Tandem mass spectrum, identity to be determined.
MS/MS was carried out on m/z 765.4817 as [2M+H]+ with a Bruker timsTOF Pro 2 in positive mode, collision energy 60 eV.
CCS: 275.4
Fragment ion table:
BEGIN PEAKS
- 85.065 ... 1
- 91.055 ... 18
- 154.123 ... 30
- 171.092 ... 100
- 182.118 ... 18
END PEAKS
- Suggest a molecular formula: C22H30N4O2
- Functional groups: amide; benzene ring; pyrrolidine; pyrazole
- Proposed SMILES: CN(Cc1cnn(Cc2ccccc2)c1)C(=O)C1CCCN1C(=O)C(C)(C)C
